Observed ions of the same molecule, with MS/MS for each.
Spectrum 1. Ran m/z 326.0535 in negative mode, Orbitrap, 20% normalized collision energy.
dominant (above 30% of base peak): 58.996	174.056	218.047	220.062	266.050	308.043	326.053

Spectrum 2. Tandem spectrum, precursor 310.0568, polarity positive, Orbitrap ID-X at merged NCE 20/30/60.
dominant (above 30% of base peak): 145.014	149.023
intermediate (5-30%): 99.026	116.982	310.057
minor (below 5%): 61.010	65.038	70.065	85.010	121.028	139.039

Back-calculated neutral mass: 327.0608 from 326.0535 as [M-H]-, 327.0601 from 310.0568 as [M+H-H2O]+.
{"formula": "C14H17NO4S2", "fragments": "from the [M-H]- precursor, 266.050 C12H12NO4S-, 220.062 C11H10NO4-, 218.047 C11H8NO4-, 174.056 C10H8NO2-, 58.996 C2H3S-", "smiles": "O=C(NCC1(O)CSCCSC1)c1ccc2c(c1)OCO2"}
